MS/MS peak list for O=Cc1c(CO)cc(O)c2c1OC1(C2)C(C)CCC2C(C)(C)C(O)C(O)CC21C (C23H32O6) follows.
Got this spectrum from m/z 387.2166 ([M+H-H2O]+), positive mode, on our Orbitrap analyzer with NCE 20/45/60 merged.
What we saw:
│ Mass │ Height │ Annotation │
│ 387.2165 │ 100 │ C23H31O5+ │
│ 163.0388 │ 99 │ C9H7O3+ │
│ 187.1483 │ 22 │ C14H19+ │
│ 145.1011 │ 15 │ C11H13+ │
│ 135.0439 │ 10 │ C8H7O2+ │
│ 107.0489 │ 6 │ C7H7O+ │
│ 79.0540 │ 5 │ C6H7+ │
│ 119.0853 │ 4 │ C9H11+ │
